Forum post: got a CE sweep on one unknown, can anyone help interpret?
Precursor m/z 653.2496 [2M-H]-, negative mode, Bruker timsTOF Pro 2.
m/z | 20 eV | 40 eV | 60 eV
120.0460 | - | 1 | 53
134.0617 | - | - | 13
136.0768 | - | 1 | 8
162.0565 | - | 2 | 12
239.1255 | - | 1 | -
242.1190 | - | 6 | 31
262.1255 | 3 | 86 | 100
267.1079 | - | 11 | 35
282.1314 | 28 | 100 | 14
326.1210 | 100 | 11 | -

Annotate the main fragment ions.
326.1210 C16H18F2NO4-, 282.1314 C15H18F2NO2-, 242.1190 C15H16NO2-, 162.0565 C9H8NO2-, 120.0460 C7H6NO-
So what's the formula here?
C16H19F2NO4
Translate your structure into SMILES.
COc1ccc(C(NC(=O)C2CCC(F)(F)CC2)C(=O)O)cc1
